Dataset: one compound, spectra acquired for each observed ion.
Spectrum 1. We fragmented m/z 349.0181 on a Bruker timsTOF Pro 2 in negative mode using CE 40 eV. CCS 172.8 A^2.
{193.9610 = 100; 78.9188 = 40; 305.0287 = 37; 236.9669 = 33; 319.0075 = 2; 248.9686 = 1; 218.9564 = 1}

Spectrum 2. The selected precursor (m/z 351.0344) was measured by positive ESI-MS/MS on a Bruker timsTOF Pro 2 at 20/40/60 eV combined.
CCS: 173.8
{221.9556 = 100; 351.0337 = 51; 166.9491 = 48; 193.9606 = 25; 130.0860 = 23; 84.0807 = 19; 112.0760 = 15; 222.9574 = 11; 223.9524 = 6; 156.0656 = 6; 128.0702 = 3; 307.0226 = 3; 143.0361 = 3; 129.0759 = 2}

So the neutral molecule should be 350.0254 from 349.0181 as [M-H]-; 350.0271 from 351.0344 as [M+H]+.
1. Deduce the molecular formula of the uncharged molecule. C15H15BrN2O3
2. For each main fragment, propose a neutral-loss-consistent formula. from the [M+H]+ precursor, 221.9556 C9H5BrNO+; 193.9606 C8H5BrN+; 130.0860 C6H12NO2+; 112.0760 C6H10NO+; 84.0807 C5H10N+
3. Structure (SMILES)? CC1(C(=O)O)CCN(C(=O)c2cc3ccc(Br)cc3[nH]2)C1
4. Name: 1-(6-bromo-1H-indole-2-carbonyl)-3-methylpyrrolidine-3-carboxylic acid
